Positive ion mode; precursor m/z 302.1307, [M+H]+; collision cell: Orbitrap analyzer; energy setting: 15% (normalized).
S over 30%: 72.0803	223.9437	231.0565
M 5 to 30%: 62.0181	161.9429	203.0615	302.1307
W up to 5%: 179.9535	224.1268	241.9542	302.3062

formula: C16H16FN3O2
precursor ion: C16H17FN3O2+
neutral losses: C4H9N (pyrrolidine) to 231.0565
smiles: O=C(Cn1nc(-c2ccccc2F)ccc1=O)N1CCCC1
